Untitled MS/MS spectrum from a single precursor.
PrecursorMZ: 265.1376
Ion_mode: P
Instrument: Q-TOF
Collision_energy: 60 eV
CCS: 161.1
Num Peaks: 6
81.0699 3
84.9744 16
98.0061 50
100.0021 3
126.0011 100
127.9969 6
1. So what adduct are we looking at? [M+H]+
2. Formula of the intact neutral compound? C14H20N2OS
3. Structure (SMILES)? Cc1nc(C(=O)N2CCC3(CCCCC3)C2)cs1
